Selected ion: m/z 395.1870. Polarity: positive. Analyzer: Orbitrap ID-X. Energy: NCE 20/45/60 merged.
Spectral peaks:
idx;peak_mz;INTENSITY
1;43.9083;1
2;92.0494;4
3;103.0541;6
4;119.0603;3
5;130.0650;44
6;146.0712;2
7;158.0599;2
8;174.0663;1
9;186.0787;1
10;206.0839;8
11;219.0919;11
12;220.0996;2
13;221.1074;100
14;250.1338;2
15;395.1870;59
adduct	[M+H]+
formula	C25H22N4O
smiles	[nH]1c(C(Cc2ccccc2)NC(=O)Cn2ccc3ccccc32)nc2ccccc12
